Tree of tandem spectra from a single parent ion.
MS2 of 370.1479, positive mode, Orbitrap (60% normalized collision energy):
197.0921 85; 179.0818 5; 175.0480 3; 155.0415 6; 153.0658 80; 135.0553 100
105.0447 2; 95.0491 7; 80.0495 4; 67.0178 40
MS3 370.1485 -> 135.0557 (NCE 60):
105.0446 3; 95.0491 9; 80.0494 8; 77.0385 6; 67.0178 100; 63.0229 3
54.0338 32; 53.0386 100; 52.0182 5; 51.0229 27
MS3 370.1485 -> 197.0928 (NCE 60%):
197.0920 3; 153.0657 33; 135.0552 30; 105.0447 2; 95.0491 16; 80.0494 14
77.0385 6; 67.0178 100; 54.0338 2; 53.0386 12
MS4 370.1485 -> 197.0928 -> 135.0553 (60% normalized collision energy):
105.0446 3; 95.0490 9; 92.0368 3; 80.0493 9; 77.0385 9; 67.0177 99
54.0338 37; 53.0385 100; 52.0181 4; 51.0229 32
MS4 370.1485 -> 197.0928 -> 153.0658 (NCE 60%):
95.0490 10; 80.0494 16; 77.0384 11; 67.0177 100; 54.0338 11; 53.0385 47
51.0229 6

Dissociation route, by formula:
C16H19F3N5O2+ -(C9H12F3N3O)-> C7H7N2O+
ADDUCT: [M+H]+
FORMULA: C16H18F3N5O2
SMILES: [nH]1nc(C(=O)N2CCc3[nH]nc(C(F)(F)F)c3C2)c2c1C(C)OC(C)C2
